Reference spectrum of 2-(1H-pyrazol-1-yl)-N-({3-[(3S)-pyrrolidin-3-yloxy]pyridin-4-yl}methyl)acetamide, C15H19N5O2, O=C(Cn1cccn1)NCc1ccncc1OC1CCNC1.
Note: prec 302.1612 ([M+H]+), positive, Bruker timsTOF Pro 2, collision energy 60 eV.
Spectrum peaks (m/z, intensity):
tall [30-100%]	123.0556 / 108.0447 / 81.0447 / 80.0494 / 70.0648
medium [5-30%]	68.0492 / 96.0445 / 95.0609 / 109.0402 / 78.0337 / 120.0434
short [0-5%]	79.0379
CCS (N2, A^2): 168.2
